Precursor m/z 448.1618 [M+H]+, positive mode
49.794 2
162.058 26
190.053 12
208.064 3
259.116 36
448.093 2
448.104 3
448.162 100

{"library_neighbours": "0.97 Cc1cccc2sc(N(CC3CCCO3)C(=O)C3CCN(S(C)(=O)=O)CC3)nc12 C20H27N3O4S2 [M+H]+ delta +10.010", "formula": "C18H24F3N5O3S", "precursor_ion": "C18H25F3N5O3S+", "fragments": "259.116 C11H14F3N4+; 190.053 C7H12NO3S+; 162.058 C6H12NO2S+", "groups": "amide, sulfonamide, piperidine, pyrrolidine, pyrimidine, trifluoromethyl", "smiles": "CS(=O)(=O)N1CCC(C(=O)N2CC3CN(c4nccc(C(F)(F)F)n4)CC3C2)CC1", "instrument": "Orbitrap ID-X", "collision_energy": "NCE 20"}
